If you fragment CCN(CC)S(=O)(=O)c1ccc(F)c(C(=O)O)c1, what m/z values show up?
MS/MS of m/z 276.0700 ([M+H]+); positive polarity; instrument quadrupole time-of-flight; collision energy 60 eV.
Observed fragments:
[72.080]=3 [C4H10N+]; [83.029]=100; [93.013]=16 [C6H2F+]; [121.010]=5; [139.019]=6 [C7H4FO2+]
CCS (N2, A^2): 155.5
